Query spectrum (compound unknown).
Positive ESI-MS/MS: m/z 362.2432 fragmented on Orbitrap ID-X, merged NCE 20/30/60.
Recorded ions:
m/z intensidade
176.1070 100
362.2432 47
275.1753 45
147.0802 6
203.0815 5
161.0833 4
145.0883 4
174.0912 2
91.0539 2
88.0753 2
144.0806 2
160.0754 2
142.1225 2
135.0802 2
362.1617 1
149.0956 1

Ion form [M+H]+; neutral M computed as 362.2432 - 1.0073 = 361.2359.
Against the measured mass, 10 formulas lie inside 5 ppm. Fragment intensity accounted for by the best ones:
C15H32ClN7O +0.7 ppm, 30%
C20H31N3O3 -1.7 ppm, 100%
C13H28FN9O2 +2.6 ppm, 35%
C20H31N3O3 explains the most fragment signal, so it is taken as the formula (-1.7 ppm, 7 rings plus double bonds).
Taking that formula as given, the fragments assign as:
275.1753 C16H23N2O2+, loss of morpholine (C4H9NO)
203.0815 C11H11N2O2+, loss of C9H21NO
176.1070 C11H14NO+, loss of C9H18N2O2
161.0833 C10H11NO+, loss of C10H21N2O2
147.0802 C10H11O+, loss of C10H21N3O2
Fragmentation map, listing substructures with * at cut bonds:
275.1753 *C(C)(C)CNC(=O)CN1CCc2c(cccc2OC)C1
203.0815 *NC(=O)CN1CCc2c(cccc2O*)C1
176.1070 *CN1CCc2c(cccc2OC)C1
161.0833 *N1CCc2c(cccc2OC)C1
The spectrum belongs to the C20H31N3O3 compound c1cc2c(c(OC)c1)CCN(CC(=O)NCC(C)(C)N1CCOCC1)C2.
